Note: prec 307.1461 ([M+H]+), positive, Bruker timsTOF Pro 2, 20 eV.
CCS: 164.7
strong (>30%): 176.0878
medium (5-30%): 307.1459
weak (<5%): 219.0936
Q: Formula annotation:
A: C16H19FN2O3
Q: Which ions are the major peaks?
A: 176.0878 C11H11FN+
Q: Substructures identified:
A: amide; alcohol; benzene ring; indole; aryl fluoride
Q: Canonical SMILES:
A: Cn1cc(CCNC(=O)C2(O)CCOC2)c2ccc(F)cc21
